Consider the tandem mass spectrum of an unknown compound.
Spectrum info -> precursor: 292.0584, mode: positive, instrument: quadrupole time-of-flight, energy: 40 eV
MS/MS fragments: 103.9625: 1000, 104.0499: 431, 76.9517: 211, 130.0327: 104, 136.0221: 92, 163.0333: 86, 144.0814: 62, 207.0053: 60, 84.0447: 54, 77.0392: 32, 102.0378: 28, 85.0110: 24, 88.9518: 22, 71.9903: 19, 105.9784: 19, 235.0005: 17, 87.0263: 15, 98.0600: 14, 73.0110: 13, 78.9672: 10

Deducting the [M+H]+ adduct from the precursor gives 292.0584 - 1.0073 = 291.0511 Da.
53 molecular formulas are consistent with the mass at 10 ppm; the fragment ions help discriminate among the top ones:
C10H14FN3O2S2 -0.1 ppm, 97%
C11H18NO2PS2 -1.8 ppm, 93%
C12H18ClNOS2 -2.4 ppm, 90%
C13H13N3OS2 +3.8 ppm, 100%
C8H19FNO3PS2 -5.8 ppm, 70%
C13H13N3OS2 accounts for the largest share of fragment intensity and is selected (+3.8 ppm, RDBE 9).
Can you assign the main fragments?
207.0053 C9H7N2S2+, loss of C4H7NO
163.0333 C8H7N2S+, loss of C5H7NOS
130.0327 C5H8NOS+, loss of C8H6N2S
84.0447 C4H6NO+, loss of C9H8N2S2
77.0392 C6H5+, loss of C7H9N3OS2; phenyl
Q: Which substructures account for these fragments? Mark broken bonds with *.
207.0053 *CSc1nc(-c2ccccc2)ns1
163.0333 *c1nc(-c2ccccc2)ns1
130.0327 *SCC(=O)NCC=C
84.0447 *C(=O)NCC=C
Match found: C13H13N3OS2 / C=CCNC(=O)CSc1nc(-c2ccccc2)ns1
